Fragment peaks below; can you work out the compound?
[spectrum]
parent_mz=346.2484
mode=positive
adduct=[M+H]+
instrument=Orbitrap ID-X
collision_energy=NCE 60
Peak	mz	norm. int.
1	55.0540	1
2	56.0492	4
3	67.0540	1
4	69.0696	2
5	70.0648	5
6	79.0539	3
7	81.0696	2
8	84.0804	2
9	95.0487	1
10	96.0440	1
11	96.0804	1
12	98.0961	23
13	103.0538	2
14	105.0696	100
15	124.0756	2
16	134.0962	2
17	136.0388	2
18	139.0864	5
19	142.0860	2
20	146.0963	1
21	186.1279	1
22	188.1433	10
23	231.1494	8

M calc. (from [M+H]+): 346.2484 - 1.0073 = 345.2411 Da
Tolerance 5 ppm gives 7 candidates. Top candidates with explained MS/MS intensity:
C20H31N3O2 -1.5 ppm, 100%
C13H28FN9O +3.0 ppm, 90%
C13H31N9S -3.4 ppm, 82%
C17H32FN3O3 -4.8 ppm, 34%
For C20H31N3O2, m/z 142.0860 corresponds to C7H12NO2+; C13H28FN9O offers no such fragment.
C20H31N3O2 (-1.5 ppm, RDBE 7) gives the best fit to the product ions.
Observed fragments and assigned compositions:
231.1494 C14H19N2O+, loss of C6H13NO
188.1433 C13H18N+, loss of C7H14N2O2
139.0864 C7H11N2O+, loss of C13H21NO
105.0696 C8H9+, loss of C12H23N3O2
98.0961 C6H12N+, loss of C14H20N2O2
70.0648 C4H8N+, loss of C16H24N2O2
56.0492 C3H6N+, loss of C17H26N2O2
Bond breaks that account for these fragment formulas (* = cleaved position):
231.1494 *C(=O)NC1CCN(CCc2ccccc2)CC1
188.1433 *C1CCN(CCc2ccccc2)CC1
105.0696 *CCc1ccccc1
Conclusion: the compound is C1(NC(=O)N2CCCC(C)(O)C2)CCN(CCc2ccccc2)CC1, formula C20H31N3O2.
